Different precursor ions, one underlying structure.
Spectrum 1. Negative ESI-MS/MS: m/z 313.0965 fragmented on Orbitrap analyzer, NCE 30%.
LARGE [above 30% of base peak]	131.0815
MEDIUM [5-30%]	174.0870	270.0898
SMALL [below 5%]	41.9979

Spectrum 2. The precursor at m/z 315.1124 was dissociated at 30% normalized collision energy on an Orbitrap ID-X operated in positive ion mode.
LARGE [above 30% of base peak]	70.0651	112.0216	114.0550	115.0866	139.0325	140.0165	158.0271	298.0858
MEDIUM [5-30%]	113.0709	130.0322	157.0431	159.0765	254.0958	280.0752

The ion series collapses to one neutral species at 314.1038 from 313.0965 as [M-H]-, 314.1051 from 315.1124 as [M+H]+.
Identify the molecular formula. C12H18N4O4S. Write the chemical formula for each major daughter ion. from the [M+H]+ precursor, 298.0858 C12H16N3O4S+; 140.0165 C6H6NOS+; 139.0325 C6H7N2S+; 112.0216 C5H6NS+; 70.0651 C4H8N+. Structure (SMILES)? Cc1nc(CC(=O)NC(CCCNC(N)=O)C(=O)O)cs1.
